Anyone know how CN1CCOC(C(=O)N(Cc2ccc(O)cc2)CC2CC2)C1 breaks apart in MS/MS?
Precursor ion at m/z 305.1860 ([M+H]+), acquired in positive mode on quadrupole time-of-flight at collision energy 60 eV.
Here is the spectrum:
70.065 (98), 72.081 (39), 77.039 (358), 79.054 (72), 100.076 (237), 107.050 (999)
